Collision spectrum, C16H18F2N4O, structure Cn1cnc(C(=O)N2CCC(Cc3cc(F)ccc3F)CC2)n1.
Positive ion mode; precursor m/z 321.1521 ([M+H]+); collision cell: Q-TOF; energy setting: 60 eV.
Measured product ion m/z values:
{110.0352, 1000} <C4H4N3O+>
{83.0245, 212}
{127.0357, 152} <C7H5F2+>
{133.0455, 20}
Ion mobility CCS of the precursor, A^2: 175.8
